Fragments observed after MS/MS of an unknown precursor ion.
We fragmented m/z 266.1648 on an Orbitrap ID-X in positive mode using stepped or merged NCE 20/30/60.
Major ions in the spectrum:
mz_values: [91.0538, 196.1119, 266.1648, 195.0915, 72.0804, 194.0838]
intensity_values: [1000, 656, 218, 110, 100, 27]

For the [M+H]+ case the neutral comes to 266.1648 - 1.0073 = 265.1575 Da.
Within 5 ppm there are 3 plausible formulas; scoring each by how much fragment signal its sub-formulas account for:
C7H17F2N9 +0.1 ppm, 46%
C9H23N5O2S +1.0 ppm, 5%
C17H19N3 -1.4 ppm, 100%
The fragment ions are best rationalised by C17H19N3 (delta -1.4 ppm, RDBE 10).
Going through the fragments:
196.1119 C14H14N+, loss of C3H6N2
91.0538 C7H7+, loss of C10H13N3; benzyl/tropylium
Identification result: antazoline (C17H19N3) with SMILES c1ccc(CN(CC2=NCCN2)c2ccccc2)cc1.
Which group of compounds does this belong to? Benzene and substituted derivatives / Phenylmethylamines
